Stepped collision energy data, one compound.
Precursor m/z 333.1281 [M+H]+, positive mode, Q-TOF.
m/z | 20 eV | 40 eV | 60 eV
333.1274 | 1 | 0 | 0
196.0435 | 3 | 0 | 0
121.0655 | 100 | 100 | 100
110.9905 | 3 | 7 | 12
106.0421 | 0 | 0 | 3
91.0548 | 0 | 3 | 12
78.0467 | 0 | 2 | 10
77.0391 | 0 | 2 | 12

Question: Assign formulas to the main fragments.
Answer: 121.0655 C8H9O+, 110.9905 C5H3OS+, 91.0548 C7H7+, 77.0391 C6H5+
Question: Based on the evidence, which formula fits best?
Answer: C17H20N2O3S
Question: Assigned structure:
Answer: O(C)c1ccc(CNC(=O)CCCNC(=O)c2cccs2)cc1
Question: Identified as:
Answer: N-[(4-methoxyphenyl)methyl]-4-[(thiophen-2-yl)formamido]butanamide
